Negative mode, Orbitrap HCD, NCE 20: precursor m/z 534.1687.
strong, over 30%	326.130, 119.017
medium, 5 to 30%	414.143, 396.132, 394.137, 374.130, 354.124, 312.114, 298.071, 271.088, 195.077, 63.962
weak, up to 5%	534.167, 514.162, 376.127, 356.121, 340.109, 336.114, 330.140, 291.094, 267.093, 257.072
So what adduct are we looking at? [M-H]-
Top-ranked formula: C23H29F4N3O5S
What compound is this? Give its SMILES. CCC(NC(=O)C(CS(=O)(=O)CC1CC1)NC(c1ccc(F)cc1)C(F)(F)F)C(=O)C(=O)NC1CC1
